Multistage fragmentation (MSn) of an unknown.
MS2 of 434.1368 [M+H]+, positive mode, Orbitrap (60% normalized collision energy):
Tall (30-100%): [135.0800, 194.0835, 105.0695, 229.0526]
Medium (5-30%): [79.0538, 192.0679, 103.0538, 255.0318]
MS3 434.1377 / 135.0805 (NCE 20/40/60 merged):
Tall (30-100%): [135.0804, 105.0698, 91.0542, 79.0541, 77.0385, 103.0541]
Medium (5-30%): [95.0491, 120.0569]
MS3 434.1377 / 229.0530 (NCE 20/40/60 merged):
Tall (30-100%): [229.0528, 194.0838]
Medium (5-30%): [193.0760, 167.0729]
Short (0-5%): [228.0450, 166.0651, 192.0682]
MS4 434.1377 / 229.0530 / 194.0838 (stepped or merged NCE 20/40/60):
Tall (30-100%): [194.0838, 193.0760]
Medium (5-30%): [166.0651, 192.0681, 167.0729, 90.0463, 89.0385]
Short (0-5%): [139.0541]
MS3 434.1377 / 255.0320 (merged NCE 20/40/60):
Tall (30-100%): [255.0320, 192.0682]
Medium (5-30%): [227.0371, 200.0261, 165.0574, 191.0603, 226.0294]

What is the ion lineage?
C23H21ClN5O2+, minus C14H10ClN5O gives C9H11O+
{"formula": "C23H20ClN5O2", "smiles": "COc1ccc(C(C)NC(=O)c2nnn(-c3ccc(Cl)cc3)c2-c2cccnc2)cc1"}
